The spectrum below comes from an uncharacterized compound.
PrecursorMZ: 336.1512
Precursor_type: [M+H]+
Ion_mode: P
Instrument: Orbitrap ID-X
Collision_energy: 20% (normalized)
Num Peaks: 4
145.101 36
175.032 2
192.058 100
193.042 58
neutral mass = 335.1445
precursor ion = C17H20F2N3O2+
formula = C17H19F2N3O2
smiles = Cn1nc(C(=O)NC2(C)CCCc3ccccc32)cc1OC(F)F
